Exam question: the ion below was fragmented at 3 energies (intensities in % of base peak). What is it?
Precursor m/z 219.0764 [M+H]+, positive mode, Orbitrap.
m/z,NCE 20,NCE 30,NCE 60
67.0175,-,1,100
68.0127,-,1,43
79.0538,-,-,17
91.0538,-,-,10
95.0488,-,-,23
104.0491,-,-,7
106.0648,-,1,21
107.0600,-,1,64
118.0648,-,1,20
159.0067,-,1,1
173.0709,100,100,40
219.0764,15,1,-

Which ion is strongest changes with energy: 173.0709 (C10H9N2O+) at the low end, 67.0175 (C4H3O+) at the high end.
1. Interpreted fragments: 173.0709 C10H9N2O+; 118.0648 C8H8N+; 106.0648 C7H8N+; 79.0538 C6H7+; 68.0127 C3H2NO+; 67.0175 C4H3O+
2. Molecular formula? C11H10N2O3
3. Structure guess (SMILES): O=C(O)CC1=NN(c2ccccc2)C(=O)C1
